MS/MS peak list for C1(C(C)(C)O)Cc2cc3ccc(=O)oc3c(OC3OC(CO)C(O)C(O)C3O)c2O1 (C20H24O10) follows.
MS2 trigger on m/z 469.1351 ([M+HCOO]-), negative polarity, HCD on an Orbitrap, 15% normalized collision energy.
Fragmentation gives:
- high: 261.0752
- mid: 44.9980	207.0502	423.1267	469.1323
